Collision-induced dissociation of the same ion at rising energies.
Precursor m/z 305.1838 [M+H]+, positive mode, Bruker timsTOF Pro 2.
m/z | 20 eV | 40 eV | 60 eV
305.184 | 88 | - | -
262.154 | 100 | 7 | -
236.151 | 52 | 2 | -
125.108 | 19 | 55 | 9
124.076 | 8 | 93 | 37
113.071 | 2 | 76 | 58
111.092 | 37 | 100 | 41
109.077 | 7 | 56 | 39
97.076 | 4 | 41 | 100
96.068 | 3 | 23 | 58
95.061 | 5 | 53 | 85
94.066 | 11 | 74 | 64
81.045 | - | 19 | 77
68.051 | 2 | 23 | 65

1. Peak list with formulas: 236.151 C11H18N5O+, 125.108 C7H13N2+, 124.076 C7H10NO+, 113.071 C5H9N2O+, 111.092 C6H11N2+, 109.077 C6H9N2+, 97.076 C5H9N2+, 96.068 C5H8N2+
2. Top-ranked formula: C13H20N8O
3. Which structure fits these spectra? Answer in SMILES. CN(C)C1CN(C(=O)CCn2ccnn2)CC1n1ccnn1
